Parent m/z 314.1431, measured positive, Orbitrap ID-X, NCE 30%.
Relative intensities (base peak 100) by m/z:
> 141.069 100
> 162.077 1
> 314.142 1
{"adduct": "[M+H]+", "formula": "C16H19N5S", "smiles": "n1(C)nnnc1SCCCNCc1cccc2ccccc12"}
